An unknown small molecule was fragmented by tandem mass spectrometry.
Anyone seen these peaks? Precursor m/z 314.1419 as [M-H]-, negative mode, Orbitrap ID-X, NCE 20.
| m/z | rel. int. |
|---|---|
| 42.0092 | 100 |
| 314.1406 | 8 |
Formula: C16H18FN5O
Smiles: CCCCn1nnnc1NCc1ccc(-c2ccc(F)cc2)o1
